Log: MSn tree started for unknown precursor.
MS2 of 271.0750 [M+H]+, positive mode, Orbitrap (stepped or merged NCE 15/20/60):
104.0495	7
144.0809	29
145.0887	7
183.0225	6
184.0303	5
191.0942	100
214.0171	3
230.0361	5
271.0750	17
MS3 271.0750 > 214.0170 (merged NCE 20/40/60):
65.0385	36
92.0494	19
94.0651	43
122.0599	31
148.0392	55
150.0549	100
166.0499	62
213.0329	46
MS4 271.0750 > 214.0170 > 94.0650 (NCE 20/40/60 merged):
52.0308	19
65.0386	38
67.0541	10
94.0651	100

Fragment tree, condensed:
C11H15N2O4S+ -(C3H7N)-> C8H8NO4S+
Neutral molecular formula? C11H14N2O4S
Canonical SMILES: C=CCN(C)c1ccc(S(N)(=O)=O)cc1C(=O)O
